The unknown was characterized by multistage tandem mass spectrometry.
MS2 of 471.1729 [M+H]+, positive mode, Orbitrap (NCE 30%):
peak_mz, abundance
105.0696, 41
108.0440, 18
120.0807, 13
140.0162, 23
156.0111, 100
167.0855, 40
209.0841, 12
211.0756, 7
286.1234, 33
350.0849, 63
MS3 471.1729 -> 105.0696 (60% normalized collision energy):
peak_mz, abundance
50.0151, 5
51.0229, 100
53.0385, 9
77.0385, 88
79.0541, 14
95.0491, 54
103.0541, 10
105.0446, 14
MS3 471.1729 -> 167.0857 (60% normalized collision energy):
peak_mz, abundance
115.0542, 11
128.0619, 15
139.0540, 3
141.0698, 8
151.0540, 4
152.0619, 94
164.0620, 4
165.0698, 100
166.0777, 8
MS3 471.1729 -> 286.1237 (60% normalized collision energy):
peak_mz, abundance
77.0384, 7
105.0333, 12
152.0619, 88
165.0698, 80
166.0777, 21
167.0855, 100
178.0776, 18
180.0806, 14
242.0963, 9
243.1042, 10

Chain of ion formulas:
C28H27N2O3S+ -(C20H18N2O3S)-> C8H9+
C28H27N2O3S+ -(C15H16N2O3S)-> C13H11+
C28H27N2O3S+ -(C8H11NO2S)-> C20H16NO+
formula	C28H26N2O3S
smiles	O=C(Nc1ccc(S(=O)(=O)NCCc2ccccc2)cc1)C(c1ccccc1)c1ccccc1
